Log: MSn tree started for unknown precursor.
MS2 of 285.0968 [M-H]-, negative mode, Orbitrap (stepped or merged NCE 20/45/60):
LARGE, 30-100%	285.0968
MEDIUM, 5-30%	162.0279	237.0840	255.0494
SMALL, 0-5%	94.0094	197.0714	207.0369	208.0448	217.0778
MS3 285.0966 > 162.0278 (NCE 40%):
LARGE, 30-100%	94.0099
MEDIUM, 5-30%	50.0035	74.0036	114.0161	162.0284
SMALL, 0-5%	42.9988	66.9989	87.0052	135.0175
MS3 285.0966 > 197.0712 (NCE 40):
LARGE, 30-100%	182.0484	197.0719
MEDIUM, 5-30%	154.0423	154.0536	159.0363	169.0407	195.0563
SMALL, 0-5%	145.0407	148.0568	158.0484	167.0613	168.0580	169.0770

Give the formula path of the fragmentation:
C12H12F3N4O- -(C7H9NO)-> C5H3F3N3-
Elemental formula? C12H13F3N4O
Structure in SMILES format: FC(F)(F)c1ccc(N2N=C(C(C)CC)CC2=O)nn1
